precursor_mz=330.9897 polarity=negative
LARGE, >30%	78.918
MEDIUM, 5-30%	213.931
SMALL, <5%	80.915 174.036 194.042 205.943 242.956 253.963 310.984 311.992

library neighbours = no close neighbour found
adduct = [M-H]-
formula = C12H11BrF2N2O2
precursor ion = C12H10BrF2N2O2-
fragments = 213.931 C7H2BrFNO-; 205.943 C6H3BrF2N-; 78.918 Br-
diagnostic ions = 78.918 = bromide
groups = amide; benzene ring; aryl fluoride; aryl bromide
smiles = Fc1cc(F)c(Br)cc1NC(=O)C1(C(=O)NC)CC1
instrument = Bruker timsTOF Pro 2
collision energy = 40 eV
ccs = 172.2
